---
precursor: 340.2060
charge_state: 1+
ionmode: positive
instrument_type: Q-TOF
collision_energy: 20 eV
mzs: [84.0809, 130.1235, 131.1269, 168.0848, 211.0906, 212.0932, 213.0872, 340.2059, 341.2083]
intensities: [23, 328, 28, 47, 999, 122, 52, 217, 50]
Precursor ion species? [M+H]+. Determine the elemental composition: C17H29N3O2S. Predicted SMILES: CCOC1CCN(C(=O)NCCc2nc(C(C)(C)C)cs2)CC1.
